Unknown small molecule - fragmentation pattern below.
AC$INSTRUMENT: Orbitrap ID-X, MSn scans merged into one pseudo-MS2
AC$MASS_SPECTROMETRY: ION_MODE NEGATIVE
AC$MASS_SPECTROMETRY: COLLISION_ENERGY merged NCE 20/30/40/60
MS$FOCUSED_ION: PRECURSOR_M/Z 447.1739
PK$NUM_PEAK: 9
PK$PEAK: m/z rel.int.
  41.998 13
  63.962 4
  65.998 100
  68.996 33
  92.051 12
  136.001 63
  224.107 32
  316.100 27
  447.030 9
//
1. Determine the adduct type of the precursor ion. [M-H]-
2. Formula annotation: C26H28N2O3S
3. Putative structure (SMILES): O=C(CC(c1ccccc1)c1ccccc1)NCCS(=O)(=O)N1CCc2ccccc2C1
